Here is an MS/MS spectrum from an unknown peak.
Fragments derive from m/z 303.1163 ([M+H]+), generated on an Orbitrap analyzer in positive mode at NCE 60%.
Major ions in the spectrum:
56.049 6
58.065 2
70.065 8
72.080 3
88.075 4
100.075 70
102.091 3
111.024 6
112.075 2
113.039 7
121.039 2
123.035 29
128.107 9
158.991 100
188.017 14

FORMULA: C13H19FN2O3S
NAME: 2-fluoro-N-(3-morpholin-4-ylpropyl)benzenesulfonamide
SMILES: c1(S(=O)(=O)NCCCN2CCOCC2)ccccc1F
